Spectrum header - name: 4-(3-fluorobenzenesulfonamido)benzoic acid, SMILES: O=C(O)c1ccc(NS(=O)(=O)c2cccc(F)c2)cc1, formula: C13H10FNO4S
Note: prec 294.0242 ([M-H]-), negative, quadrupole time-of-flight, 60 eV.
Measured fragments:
big peaks: m/z 92.051
mid-size peaks: m/z 90.035 91.043 184.056
small peaks: m/z 95.031 110.041 111.025 186.073
Ion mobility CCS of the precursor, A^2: 160.8
